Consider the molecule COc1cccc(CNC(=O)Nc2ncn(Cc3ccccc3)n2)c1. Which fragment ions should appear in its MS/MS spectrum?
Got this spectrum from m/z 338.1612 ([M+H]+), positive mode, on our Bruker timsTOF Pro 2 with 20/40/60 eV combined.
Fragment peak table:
strong (>30%): 91.054 121.065
medium (5-30%): 77.039 295.155 338.161
weak (<5%): 65.039 78.046 106.042 175.098
CCS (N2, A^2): 187.7
